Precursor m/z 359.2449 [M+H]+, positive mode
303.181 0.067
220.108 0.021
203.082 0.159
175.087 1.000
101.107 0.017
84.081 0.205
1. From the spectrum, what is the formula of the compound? C20H30N4O2
2. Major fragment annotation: 303.181 C16H23N4O2+; 203.082 C11H11N2O2+; 175.087 C10H11N2O+; 84.081 C5H10N+
3. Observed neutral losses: C4H8 (butene) to 303.181
4. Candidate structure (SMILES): CCn1c(=O)n(CC(=O)NC2CCN(C(C)(C)C)CC2)c2ccccc21
5. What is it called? N-(1-tert-butylpiperidin-4-yl)-2-(3-ethyl-2-oxo-2,3-dihydro-1H-1,3-benzodiazol-1-yl)acetamide
6. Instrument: Bruker timsTOF Pro 2
7. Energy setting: 40 eV
8. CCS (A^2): 189.8
